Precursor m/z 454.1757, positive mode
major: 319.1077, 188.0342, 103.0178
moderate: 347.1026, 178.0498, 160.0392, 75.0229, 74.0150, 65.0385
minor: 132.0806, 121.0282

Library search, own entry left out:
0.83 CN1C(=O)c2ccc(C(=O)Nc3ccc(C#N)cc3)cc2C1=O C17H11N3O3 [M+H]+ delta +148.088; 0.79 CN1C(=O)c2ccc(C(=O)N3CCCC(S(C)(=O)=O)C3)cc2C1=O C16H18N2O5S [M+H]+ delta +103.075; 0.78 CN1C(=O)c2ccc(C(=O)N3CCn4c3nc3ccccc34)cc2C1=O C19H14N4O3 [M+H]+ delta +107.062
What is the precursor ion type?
[M+H]+
Calc. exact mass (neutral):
453.1689
Give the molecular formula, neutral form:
C27H23N3O4
MS2 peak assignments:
347.1026 C20H15N2O4+, 319.1077 C19H15N2O3+, 188.0342 C10H6NO3+, 160.0392 C9H6NO2+, 103.0178 C7H3O+, 75.0229 C6H3+, 74.0150 C6H2+
What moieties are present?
amide; imide; benzene ring
Proposed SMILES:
Cc1ccccc1NC(=O)C1CCc2ccccc2N1C(=O)c1ccc2c(c1)C(=O)N(C)C2=O
Which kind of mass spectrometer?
Orbitrap ID-X, MSn scans merged into one pseudo-MS2
CE:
stepped or merged NCE 15/20/40/60
